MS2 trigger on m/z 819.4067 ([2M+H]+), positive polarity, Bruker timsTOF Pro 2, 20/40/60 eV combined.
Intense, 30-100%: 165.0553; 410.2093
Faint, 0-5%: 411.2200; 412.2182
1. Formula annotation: C23H27N3O4
2. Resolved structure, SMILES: c1(OC)ccc(C(=O)N2CCN(C3CCc4ccccc4NC3=O)CC2)c(OC)c1
